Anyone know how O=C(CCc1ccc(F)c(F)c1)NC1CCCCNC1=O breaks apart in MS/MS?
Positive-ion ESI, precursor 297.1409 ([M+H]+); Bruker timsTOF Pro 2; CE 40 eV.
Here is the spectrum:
84.082 100
101.039 3
121.046 4
127.036 11
129.103 28
141.052 29
